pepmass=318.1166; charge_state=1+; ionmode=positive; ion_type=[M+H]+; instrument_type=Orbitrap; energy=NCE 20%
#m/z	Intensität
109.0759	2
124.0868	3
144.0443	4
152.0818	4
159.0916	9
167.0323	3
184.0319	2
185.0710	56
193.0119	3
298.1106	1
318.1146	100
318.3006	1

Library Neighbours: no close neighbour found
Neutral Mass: 317.1088
Candidate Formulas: C11H25Cl2N3OS (-0.7 ppm), C15H13F2N5O (+1.6 ppm), C12H14F3N5O2 (-2.0 ppm), C15H21F2NS2 (+3.1 ppm), C13H18F2N3O2P (-3.6 ppm); 21 CHNOPSFCl formulas within 5 ppm
Formula: C15H13F2N5O
Groups: amide, benzene ring, pyrazole
Smiles: Cc1nn(-c2ccccc2)cc1C(=O)Nc1cnn(C(F)F)c1
